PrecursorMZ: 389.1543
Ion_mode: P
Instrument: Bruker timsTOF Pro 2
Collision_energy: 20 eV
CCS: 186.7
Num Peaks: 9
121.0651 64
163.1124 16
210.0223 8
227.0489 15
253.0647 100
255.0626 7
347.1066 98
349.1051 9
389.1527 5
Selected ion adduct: [M+H]+. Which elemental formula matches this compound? C20H24N2O4S. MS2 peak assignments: 347.1066 C17H19N2O4S+; 163.1124 C11H15O+; 121.0651 C8H9O+. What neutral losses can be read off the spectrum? C3H6 (propene) to 347.1066. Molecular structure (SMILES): CC(C)Oc1ccc(C(C)NS(=O)(=O)c2ccc3c(c2)C(=O)NCC3)cc1.
